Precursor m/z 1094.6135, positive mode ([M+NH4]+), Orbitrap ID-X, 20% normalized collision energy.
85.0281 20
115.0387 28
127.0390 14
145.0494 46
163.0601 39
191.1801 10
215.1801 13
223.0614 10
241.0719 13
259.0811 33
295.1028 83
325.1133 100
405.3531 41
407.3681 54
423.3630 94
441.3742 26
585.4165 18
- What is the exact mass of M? 1076.5767
- Molecular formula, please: C53H88O22
- Which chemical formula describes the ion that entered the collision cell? C53H92NO22+
- Give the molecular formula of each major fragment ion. 325.1133 C12H21O10+; 295.1028 C11H19O9+; 145.0494 C6H9O4+
- Enter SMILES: CC1(C)CCC2(COC3OC(CO)C(O)C(O)C3O)C(O)CC3(C)C(=CCC4C5(C)CCC(OC6OC(COC7OC(COC8OCC(O)C(O)C8O)C(O)C(O)C7O)C(O)C(O)C6O)C(C)(C)C5CCC43C)C2C1
